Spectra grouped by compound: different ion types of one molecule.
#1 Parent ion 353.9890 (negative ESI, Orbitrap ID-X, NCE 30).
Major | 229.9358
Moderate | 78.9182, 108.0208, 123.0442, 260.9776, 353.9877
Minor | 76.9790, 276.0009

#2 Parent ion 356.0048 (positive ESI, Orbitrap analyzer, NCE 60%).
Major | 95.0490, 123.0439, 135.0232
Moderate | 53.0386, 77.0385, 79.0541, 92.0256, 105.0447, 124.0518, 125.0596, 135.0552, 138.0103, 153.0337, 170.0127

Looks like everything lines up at 354.9963 from 353.9890 as [M-H]-, 354.9975 from 356.0048 as [M+H]+ neutral.
- Provide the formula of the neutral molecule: C14H15BrNO3P
- Determine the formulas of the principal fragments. from the [M-H]- precursor, 229.9358 C7H6BrNOP-; 123.0442 C7H7O2-; 78.9182 Br-; 76.9790 CH2O2P-
- Elucidated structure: Brc1cccc(NP(C)(=O)Oc2ccc(OC)cc2)c1
